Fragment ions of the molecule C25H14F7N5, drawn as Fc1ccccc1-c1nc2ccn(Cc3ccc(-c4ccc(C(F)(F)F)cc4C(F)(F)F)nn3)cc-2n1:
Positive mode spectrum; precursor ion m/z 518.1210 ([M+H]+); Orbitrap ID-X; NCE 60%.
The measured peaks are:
{"m_z": [122.0397, 188.0431, 201.0319, 207.0416, 208.0494, 213.0696, 214.0775, 226.0777, 227.0480, 230.0725, 237.0323, 251.0287, 252.0929, 257.0384, 276.0809, 277.0447, 279.1044, 451.0976, 458.1025, 518.1206], "ab": [0.05, 0.54, 0.04, 0.04, 0.41, 0.18, 0.13, 0.27, 1.00, 0.06, 0.84, 0.04, 0.25, 0.67, 0.04, 0.16, 0.11, 0.04, 0.10, 0.12]}
